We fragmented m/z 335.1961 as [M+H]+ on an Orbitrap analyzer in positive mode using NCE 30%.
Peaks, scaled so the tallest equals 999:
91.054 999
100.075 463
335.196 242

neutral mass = 334.1893
candidate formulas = C16H28F2N2OS (-0.7 ppm), C18H26N2O4 (-1.3 ppm), C18H32ClFS (-2.7 ppm), C15H27FN2O5 (-4.7 ppm); 14 CHNOPSFCl formulas within 5 ppm
formula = C18H26N2O4
smiles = O=C(OCc1ccccc1)N1CCCC(O)(CN2CCOCC2)C1
